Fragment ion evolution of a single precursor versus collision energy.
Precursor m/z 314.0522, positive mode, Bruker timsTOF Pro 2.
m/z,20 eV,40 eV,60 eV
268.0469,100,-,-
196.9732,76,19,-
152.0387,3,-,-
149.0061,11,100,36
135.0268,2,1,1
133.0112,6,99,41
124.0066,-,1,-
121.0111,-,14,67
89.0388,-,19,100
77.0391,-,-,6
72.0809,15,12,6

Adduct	[M+H]+
Formula	C13H15NO4S2
Smiles	CCN(C(C)C(=O)O)S(=O)(=O)c1csc2ccccc12
Name	2-(N-ethyl-1-benzothiophene-3-sulfonamido)propanoic acid
